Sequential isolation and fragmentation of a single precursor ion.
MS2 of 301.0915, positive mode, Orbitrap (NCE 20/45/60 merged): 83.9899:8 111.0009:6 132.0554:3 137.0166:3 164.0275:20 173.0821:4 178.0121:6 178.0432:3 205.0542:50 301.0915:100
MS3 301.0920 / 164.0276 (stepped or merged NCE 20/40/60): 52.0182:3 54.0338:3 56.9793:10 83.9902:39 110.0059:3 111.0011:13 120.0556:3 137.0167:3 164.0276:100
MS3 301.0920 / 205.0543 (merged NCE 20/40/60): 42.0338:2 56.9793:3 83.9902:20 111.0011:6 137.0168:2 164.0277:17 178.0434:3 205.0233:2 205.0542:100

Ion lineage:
C15H14FN4S+, minus C6H5F gives C9H9N4S+
Precursor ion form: [M+H]+. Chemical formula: C15H13FN4S. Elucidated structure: Cc1cc(C)n(-c2nccnc2Sc2ccccc2F)n1.
